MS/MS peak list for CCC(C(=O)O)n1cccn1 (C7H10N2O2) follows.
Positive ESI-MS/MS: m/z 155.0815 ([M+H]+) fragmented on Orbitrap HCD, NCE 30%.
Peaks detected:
(109.0757 100%) C6H9N2+
(81.0444 20%) C4H5N2+
(69.0444 6%) C3H5N2+
(99.0550 2%) C4H7N2O+
